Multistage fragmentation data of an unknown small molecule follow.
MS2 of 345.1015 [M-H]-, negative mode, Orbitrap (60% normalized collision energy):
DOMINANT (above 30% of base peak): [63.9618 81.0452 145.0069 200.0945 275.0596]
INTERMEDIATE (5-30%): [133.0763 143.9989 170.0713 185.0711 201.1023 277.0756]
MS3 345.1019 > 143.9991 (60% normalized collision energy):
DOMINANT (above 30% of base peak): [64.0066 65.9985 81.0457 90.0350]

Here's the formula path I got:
C16H17N4O3S- -(C12H13N2O)-> C4H4N2O2S-
formula: C16H18N4O3S
smiles: Cn1cc(S(=O)(=O)Nc2ccc3c(c2)N(C(=O)C2CC2)CC3)cn1
